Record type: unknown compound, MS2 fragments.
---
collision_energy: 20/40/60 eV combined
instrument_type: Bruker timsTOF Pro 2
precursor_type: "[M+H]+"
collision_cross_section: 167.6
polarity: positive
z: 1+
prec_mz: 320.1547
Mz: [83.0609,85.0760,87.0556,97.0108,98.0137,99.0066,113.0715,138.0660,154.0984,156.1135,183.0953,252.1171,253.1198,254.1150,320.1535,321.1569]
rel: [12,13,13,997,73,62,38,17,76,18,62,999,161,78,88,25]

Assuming [M+H]+, subtracting the adduct gives 320.1547 - 1.0073 = 319.1474 Da for the neutral.
Accurate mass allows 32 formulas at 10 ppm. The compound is C15H21N5OS (+2.3 ppm, 8 rings plus double bonds).
Annotated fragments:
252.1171 C12H18N3OS+, loss of C3H4N2
183.0953 C9H15N2S+, loss of C6H7N3O
154.0984 C7H12N3O+, loss of C8H10N2S
113.0715 C5H9N2O+, loss of C10H13N3S
97.0108 C5H5S+, loss of C10H17N5O
On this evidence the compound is N-[2-(1H-imidazol-1-yl)ethyl]-4-[(thiophen-3-yl)methyl]piperazine-1-carboxamide (C15H21N5OS), SMILES O=C(NCCn1ccnc1)N1CCN(Cc2ccsc2)CC1.
